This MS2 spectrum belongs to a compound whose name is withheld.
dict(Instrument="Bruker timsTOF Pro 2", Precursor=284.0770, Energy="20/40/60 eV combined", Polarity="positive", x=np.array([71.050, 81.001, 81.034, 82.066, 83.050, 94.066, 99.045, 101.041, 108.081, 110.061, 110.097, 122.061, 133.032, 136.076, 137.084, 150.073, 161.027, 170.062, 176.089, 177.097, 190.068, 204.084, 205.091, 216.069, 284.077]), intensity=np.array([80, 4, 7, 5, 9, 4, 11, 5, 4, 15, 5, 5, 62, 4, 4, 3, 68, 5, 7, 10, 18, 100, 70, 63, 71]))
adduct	[M+H]+
formula	C10H15F2NO4S
smiles	CS(=O)(=O)C1(C(=O)N2CC(OC(F)F)C2)CCC1
